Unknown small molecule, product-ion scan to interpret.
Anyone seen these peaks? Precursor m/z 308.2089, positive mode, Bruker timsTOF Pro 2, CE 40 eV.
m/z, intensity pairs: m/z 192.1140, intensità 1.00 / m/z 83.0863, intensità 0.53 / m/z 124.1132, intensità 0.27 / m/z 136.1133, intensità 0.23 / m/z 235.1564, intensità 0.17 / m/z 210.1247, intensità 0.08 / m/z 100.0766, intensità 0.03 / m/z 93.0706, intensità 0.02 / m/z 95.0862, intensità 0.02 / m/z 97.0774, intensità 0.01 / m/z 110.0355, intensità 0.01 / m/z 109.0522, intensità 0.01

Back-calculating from [M+H]+, 308.2089 - 1.0073 yields a neutral mass of 307.2016 Da.
Mass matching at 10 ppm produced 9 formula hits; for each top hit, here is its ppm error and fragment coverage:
C12H26FN5O3 -1.1 ppm, 100%
C15H25N5O2 +2.6 ppm, 100%
C13H30N3O3P -2.8 ppm, 89%
Equal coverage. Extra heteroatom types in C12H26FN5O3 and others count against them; C15H25N5O2 stands (+2.6 ppm, RDBE 6).
Interpretation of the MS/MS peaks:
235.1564 C12H19N4O+, loss of C3H7NO
192.1140 C10H14N3O+, loss of C5H12N2O
100.0766 C5H10NO+, loss of C10H16N4O
83.0863 C6H11+, loss of C9H15N5O2
Suggested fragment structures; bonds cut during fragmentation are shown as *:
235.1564 *C(C)NC(=O)c1nnn(CC2CCCC2)c1C
192.1140 *C(=O)c1nnn(CC2CCCC2)c1C
100.0766 *C(C)CC(=O)NC
83.0863 *CC1CCCC1
We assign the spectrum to 3-{[1-(cyclopentylmethyl)-5-methyl-1H-1,2,3-triazol-4-yl]formamido}-N-methylbutanamide, formula C15H25N5O2, SMILES N(C(=O)c1nnn(CC2CCCC2)c1C)C(C)CC(=O)NC.
